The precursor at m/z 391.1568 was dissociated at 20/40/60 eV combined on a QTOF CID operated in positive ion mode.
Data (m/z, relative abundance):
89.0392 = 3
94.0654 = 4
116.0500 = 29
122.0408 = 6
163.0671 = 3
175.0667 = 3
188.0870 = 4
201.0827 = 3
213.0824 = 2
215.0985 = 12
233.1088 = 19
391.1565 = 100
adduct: [M+H]+
neutral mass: 390.1492
precursor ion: C22H20FN4O2+
fragments: 233.1088 C13H14FN2O+, 215.0985 C13H12FN2+, 163.0671 C9H8FN2+, 116.0500 C8H6N+
formula: C22H19FN4O2
smiles: N(Cc1cccc(C#N)c1)C(=O)C1CCOC1c1cnn(-c2ccccc2F)c1
name: (2S,3S)-N-[(3-cyanophenyl)methyl]-2-[1-(2-fluorophenyl)-1H-pyrazol-4-yl]oxolane-3-carboxamide
